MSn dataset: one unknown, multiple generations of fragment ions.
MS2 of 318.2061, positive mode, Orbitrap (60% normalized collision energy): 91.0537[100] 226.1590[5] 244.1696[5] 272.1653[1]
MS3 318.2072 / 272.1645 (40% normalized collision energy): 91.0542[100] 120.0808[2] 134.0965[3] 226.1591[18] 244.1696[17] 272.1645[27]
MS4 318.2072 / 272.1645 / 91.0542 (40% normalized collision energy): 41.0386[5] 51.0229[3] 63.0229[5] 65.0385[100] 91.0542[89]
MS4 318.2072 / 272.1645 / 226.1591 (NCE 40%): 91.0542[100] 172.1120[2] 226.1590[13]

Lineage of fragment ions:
C19H28NO3+, minus C2H6O gives C17H22NO2+, minus C10H15NO2 gives C7H7+
C19H28NO3+, minus C2H6O gives C17H22NO2+, minus CH2O2 gives C16H20N+
Which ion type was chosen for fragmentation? [M+H]+
Which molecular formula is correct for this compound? C19H27NO3
Which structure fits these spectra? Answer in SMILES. O(CC)C(=O)C12CCC(O)CC1CCN(Cc1ccccc1)C2
